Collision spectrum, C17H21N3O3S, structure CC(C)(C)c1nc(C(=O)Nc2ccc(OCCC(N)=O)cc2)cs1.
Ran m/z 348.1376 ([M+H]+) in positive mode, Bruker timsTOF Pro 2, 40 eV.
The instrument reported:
111.986(3) C4H2NOS+|168.048(100) C8H10NOS+|186.059(3)|259.091(6) C14H15N2OS+|330.129(6) C17H20N3O2S+
